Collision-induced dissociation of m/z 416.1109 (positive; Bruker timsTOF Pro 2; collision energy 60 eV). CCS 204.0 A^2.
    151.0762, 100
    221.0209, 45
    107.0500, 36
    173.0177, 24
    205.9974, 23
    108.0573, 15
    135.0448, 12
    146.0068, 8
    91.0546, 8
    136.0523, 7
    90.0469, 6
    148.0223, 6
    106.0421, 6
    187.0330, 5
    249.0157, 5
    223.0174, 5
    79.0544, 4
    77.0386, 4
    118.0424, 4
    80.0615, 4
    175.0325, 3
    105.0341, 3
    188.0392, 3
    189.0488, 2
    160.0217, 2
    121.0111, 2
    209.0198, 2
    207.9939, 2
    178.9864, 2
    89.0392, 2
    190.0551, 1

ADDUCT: [M+H]+
NEUTRAL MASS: 415.1024
FORMULA: C20H21N3O3S2
RDBE: 12
SMILES: COc1ccc(CNC(=O)CSc2ncnc3sc4c(c23)CCC4)cc1OC
